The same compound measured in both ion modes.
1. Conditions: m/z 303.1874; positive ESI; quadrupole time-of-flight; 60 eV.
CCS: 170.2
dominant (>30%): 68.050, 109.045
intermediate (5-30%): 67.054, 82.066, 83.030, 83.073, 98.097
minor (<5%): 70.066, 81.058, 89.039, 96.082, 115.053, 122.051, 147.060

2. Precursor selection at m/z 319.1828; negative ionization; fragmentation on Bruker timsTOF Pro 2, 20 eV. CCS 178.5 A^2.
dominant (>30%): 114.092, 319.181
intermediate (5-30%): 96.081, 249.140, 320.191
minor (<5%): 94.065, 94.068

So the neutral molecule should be 320.1907 from 303.1874 as [M+H-H2O]+; 320.1901 from 319.1828 as [M-H]-.
formula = C18H25FN2O2
fragments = from the [M+H-H2O]+ precursor, 109.045 C7H6F+; 98.097 C6H12N+; 83.073 C5H9N+; 82.066 C5H8N+; 68.050 C4H6N+
name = 3-(2-cyclopropyl-2-hydroxyethyl)-1-{[1-(4-fluorophenyl)cyclobutyl]methyl}-3-methylurea
smiles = N(CC1(c2ccc(F)cc2)CCC1)C(=O)N(C)CC(O)C1CC1
